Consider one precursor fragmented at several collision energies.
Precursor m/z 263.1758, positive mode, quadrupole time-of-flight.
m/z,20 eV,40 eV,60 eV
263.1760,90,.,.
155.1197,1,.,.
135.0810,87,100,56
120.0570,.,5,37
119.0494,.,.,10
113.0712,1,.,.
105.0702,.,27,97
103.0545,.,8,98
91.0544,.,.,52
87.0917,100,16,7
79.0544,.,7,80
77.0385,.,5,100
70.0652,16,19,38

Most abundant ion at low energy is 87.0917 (C4H11N2+); at high energy it is 77.0385 (C6H5+).
{"adduct": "[M+H]+", "fragments": "135.0810 C9H11O+, 120.0570 C8H8O+, 105.0702 C8H9+, 103.0545 C8H7+, 91.0544 C7H7+, 87.0917 C4H11N2+, 79.0544 C6H7+, 77.0385 C6H5+", "formula": "C15H22N2O2", "smiles": "COc1ccc(C(C)CC(=O)N2CCC(N)C2)cc1"}
